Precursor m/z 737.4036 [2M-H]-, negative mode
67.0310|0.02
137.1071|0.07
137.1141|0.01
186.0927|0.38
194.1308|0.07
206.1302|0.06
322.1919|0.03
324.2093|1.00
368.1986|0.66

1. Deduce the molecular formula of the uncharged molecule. C21H27N3O3
2. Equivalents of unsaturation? 10
3. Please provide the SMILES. CCC(CC)n1nccc1C(=O)N1CCC(C(=O)O)(c2ccccc2)CC1
4. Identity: 1-[1-(pentan-3-yl)-1H-pyrazole-5-carbonyl]-4-phenylpiperidine-4-carboxylic acid
5. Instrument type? Bruker timsTOF Pro 2
6. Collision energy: 20/40/60 eV combined
7. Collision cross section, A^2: 279.4
